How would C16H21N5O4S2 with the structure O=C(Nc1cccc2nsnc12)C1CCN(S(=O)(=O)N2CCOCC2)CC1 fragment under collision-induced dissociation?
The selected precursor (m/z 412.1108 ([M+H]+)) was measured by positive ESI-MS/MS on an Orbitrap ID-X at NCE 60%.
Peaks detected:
big peaks (>30%): 202.0431 [C10H8N3S+] / 94.0648 [C6H8N+] / 84.0441 [C4H6NO+]
mid-size peaks (5-30%): 82.0648 [C5H8N+] / 95.0726 [C6H9N+] / 86.0597 [C4H8NO+] / 84.0804 [C5H10N+] / 56.0493 [C3H6N+] / 179.0482 [C5H11N2O3S+] / 88.0754 [C4H10NO+] / 55.0540 [C4H7+]
small peaks (<5%): 152.0276 [C6H6N3S+] / 216.0592 [C11H10N3S+] / 164.0273 [C7H6N3S+] / 67.0540 [C5H7+] / 149.0291 / 245.0853 [C12H13N4S+] / 190.0433 [C9H8N3S+] / 93.0570 [C6H7N+] / 80.0493 [C5H6N+]
